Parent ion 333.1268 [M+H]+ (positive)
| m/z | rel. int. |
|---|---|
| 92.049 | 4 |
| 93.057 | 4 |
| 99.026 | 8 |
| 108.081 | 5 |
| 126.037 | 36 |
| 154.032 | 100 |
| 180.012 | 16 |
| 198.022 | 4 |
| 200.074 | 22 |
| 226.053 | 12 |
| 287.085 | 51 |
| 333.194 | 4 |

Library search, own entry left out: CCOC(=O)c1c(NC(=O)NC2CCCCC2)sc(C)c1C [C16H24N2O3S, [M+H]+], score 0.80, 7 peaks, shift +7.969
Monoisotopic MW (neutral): 332.1195
Possible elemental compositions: C17H20N2O3S (+0.2 ppm), C9H22ClFN6O2S (-0.7 ppm), C9H24N4O5S2 (+2.1 ppm), C11H26Cl2N4OS (-2.8 ppm); 38 CHNOPSFCl formulas within 5 ppm
What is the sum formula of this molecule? C17H20N2O3S
Exercise: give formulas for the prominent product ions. 287.085 C15H15N2O2S+, 200.074 C9H14NO2S+, 180.012 C8H6NO2S+, 154.032 C7H8NOS+, 126.037 C6H8NS+
Suggested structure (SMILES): CCOC(=O)c1c(NC(=O)Nc2ccccc2C)sc(C)c1C
Instrument: Orbitrap ID-X
Collision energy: stepped or merged NCE 15/20/60
